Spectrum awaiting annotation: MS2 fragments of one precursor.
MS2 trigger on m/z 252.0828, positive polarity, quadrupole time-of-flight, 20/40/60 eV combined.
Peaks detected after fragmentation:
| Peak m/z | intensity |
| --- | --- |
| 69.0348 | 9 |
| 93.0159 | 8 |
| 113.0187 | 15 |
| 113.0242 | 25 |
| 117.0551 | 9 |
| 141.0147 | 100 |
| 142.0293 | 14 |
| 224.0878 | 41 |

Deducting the [M+H-H2O]+ adduct from the precursor gives 252.0828 + 17.0033 = 269.0861 Da.
Neutral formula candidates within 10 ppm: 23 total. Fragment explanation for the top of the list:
C13H13F2NO3 -1.0 ppm, 96%
C8H11N7O4 -4.3 ppm, 94%
C10H14F3NO4 -5.2 ppm, 96%
Fragment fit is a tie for C13H13F2NO3 and C10H14F3NO4. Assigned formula C13H13F2NO3 (-1.0 ppm, RDBE 7).
So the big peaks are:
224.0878 C12H12F2NO+, loss of carbon monoxide (CO)
141.0147 C7H3F2O+, loss of C6H9NO
113.0187 C6H3F2+, loss of C7H9NO2
69.0348 C4H5O+, loss of C9H7F2NO
Observed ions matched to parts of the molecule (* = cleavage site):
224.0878 *C1CCCCN1C(=O)c1cc(F)cc(F)c1
141.0147 *C(=O)c1cc(F)cc(F)c1
113.0187 *c1cc(F)cc(F)c1
Pretty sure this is O=C(O)C1CCCCN1C(=O)c1cc(F)cc(F)c1 - formula checks out as C13H13F2NO3.
